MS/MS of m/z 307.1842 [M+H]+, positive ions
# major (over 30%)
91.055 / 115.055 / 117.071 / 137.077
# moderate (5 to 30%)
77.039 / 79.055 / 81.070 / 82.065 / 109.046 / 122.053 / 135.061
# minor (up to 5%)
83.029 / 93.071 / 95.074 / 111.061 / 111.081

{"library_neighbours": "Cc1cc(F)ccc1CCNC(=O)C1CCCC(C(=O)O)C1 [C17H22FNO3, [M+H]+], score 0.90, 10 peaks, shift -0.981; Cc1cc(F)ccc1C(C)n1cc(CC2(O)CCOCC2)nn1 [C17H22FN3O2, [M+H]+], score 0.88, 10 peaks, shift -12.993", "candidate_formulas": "C15H28FO3P (+3.0 ppm), C17H23FN2O2 (+8.4 ppm), C19H24F2O (-8.5 ppm), C14H30N2OS2 (-9.9 ppm); 21 CHNOPSFCl formulas within 10 ppm", "formula": "C17H23FN2O2", "fragments": "137.077 C9H10F+, 135.061 C9H8F+, 109.046 C7H6F+, 91.055 C7H7+, 77.039 C6H5+", "groups": "urea, benzene ring, aryl fluoride", "smiles": "Cc1cc(F)ccc1C(C)NC(=O)NC1CC12CCOCC2", "name": "1-[(1R)-1-(4-fluoro-2-methylphenyl)ethyl]-3-{6-oxaspiro[2.5]octan-1-yl}urea", "instrument": "Bruker timsTOF Pro 2", "collision_energy": "60 eV", "ccs": "169.4"}
